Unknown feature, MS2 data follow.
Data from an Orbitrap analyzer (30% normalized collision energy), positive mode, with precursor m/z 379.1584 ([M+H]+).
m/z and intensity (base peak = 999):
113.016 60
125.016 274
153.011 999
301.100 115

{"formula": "C21H22N4OS", "name": "N-(10-cyano-1,2,3,4,5,6,7,8-octahydrophenanthren-9-yl)-2-(pyrimidin-2-ylsulfanyl)acetamide", "smiles": "N#Cc1c2c(c3c(c1NC(=O)CSc1ncccn1)CCCC3)CCCC2"}
